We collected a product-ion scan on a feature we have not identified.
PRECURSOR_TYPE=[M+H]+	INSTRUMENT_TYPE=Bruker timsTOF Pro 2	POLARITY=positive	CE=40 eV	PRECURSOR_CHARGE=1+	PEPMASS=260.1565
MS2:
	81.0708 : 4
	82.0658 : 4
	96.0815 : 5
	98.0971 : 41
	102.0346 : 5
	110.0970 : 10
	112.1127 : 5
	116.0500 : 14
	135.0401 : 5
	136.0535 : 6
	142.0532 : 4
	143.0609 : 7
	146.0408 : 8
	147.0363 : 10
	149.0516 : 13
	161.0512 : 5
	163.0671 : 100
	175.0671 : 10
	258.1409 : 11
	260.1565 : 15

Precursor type [M+H]+; M(neutral) = 260.1565 - 1.0073 = 259.1492 Da.
There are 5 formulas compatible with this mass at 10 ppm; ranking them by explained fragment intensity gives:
C15H18FN3 +2.9 ppm, 96%
C10H21N5OS +9.8 ppm, 32%
C12H19F2N3O -1.5 ppm, 30%
C14H23ClFN -4.2 ppm, 26%
C10H21N5OS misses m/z 163.0671; C15H18FN3 gets it as C9H8FN2+.
Since C15H18FN3 explains more fragment intensity than any rival, it was chosen (+2.9 ppm, RDBE 8).
Product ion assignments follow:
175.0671 C10H8FN2+, loss of C5H11N
163.0671 C9H8FN2+, loss of C6H11N
149.0516 C8H6FN2+, loss of C7H13N
147.0363 C8H4FN2+, loss of C7H15N
116.0500 C8H6N+, loss of C7H13FN2
110.0970 C7H12N+, loss of C8H7FN2
98.0971 C6H12N+, loss of C9H7FN2
The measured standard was 3-fluoro-4-{octahydro-1H-pyrido[1,2-a]pyrazin-2-yl}benzonitrile (C15H18FN3), SMILES N#Cc1ccc(N2CCN3CCCCC3C2)c(F)c1.
